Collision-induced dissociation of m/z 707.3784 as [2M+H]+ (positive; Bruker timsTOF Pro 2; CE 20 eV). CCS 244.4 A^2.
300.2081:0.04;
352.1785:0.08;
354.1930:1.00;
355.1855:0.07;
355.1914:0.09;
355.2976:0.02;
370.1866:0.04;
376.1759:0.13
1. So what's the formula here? C19H23N5O2
2. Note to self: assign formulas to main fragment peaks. 354.1930 C19H24N5O2+, 352.1785 C19H22N5O2+
